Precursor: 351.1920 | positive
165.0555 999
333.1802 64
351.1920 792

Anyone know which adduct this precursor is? [M+H]+. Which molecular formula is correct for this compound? C18H26N2O5. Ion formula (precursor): C18H27N2O5+. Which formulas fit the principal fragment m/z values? 333.1802 C18H25N2O4+; 165.0555 C9H9O3+. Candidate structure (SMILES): COc1cc(CN2CCCC(O)(CC(=O)N(C)C)C2)cc2c1OCO2. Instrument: Bruker timsTOF Pro 2. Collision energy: 20 eV. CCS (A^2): 184.3.
